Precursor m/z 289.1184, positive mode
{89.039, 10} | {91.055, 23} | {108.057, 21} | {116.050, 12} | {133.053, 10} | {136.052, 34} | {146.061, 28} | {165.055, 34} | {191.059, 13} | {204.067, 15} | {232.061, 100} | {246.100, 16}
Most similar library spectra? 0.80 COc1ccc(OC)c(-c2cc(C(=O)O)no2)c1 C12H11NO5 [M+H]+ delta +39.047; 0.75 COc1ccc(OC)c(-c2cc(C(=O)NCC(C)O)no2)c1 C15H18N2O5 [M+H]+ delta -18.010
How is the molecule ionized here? [M+H]+
Uncharged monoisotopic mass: 288.1110
Composition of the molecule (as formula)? C15H16N2O4
Which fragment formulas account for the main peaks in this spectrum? 246.100 C13H14N2O3+; 232.061 C12H10NO4+; 204.067 C11H10NO3+; 146.061 C9H8NO+; 136.052 C8H8O2+; 108.057 C7H8O+; 91.055 C7H7+; 89.039 C7H5+
Functional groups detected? amide, methoxy, benzene ring
Structure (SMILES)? COc1ccc(OC)c(-c2cc(C(=O)NC3CC3)no2)c1
Instrument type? Bruker timsTOF Pro 2
CE: stepped 20/40/60 eV
Collision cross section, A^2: 170.2
